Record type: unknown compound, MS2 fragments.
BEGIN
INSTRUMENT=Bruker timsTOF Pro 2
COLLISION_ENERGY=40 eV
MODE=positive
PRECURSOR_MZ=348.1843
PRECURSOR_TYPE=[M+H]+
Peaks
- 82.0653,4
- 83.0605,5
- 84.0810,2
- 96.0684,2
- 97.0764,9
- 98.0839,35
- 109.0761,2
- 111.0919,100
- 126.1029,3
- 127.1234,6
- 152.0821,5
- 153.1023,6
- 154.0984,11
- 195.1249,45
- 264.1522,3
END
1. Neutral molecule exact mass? 347.1758
2. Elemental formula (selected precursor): C17H23FN5O2+
3. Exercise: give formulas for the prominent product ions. 153.1023 C8H13N2O+; 127.1234 C7H15N2+; 111.0919 C6H11N2+; 98.0839 C5H10N2+; 97.0764 C5H9N2+
4. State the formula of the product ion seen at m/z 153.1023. C8H13N2O+
5. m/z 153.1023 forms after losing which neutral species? C9H10FN3O
6. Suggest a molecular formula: C17H22FN5O2
7. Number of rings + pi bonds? 9
8. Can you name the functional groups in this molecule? amide; tertiary amine; benzene ring; piperazine; aryl fluoride
9. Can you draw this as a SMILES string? Cc1noc(CN2CCN(CCC(=O)Nc3ccccc3F)CC2)n1
